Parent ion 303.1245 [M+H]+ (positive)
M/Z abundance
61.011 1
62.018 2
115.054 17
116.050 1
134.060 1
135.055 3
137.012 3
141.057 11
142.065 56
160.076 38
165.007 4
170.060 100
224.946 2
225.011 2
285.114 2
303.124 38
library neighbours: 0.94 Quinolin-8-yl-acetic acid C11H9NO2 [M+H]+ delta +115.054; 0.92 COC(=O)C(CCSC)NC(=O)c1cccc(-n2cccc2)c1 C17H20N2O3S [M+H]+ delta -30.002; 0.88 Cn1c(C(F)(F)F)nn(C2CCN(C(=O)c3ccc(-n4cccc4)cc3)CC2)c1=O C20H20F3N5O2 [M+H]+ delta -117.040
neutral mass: 302.1168
candidate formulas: C18H14N4O (+1.5 ppm), C8H12F2N10O (+2.9 ppm), C10H24ClN2O4P (+3.3 ppm), C8H20F2N6S2 (+4.4 ppm); 22 CHNOPSFCl formulas within 5 ppm
formula: C18H14N4O
precursor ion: C18H15N4O+
smiles: O=C(Nc1nc2ccccc2[nH]1)c1cccc(-n2cccc2)c1
name: MKI-1
instrument: Orbitrap ID-X
collision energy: NCE 20/30/60 merged
